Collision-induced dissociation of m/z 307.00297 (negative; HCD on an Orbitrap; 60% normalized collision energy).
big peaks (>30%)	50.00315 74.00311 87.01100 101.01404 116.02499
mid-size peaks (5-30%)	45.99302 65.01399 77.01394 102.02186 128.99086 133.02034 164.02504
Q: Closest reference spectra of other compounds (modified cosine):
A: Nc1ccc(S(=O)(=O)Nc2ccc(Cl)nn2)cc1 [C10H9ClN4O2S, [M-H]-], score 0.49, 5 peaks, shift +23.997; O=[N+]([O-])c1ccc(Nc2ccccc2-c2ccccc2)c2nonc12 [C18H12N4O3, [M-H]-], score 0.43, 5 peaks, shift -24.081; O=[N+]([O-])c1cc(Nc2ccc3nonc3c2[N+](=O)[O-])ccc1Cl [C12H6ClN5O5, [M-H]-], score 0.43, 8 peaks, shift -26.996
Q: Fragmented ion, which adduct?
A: [M-H]-
Q: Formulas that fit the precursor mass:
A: C9H12ClF3O4S (+1.8 ppm), C12H6ClFN4O3 (-3.2 ppm), C6H14Cl2N4O4S (-3.4 ppm), C11H3F3N6S (+3.4 ppm); 44 CHNOPSFCl formulas within 5 ppm
Q: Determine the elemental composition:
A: C12H6ClFN4O3
Q: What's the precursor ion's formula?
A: C12H5ClFN4O3-
Q: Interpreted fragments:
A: 128.99086 C6H3ClF-, 116.02499 C6H2N3-, 102.02186 C6H2N2-, 101.01404 C6HN2-, 45.99302 NO2-
Q: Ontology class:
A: Organoheterocyclic compounds / Benzoxadiazoles
Q: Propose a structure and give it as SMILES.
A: O=[N+]([O-])c1c(Nc2cc(F)cc(Cl)c2)ccc2nonc12
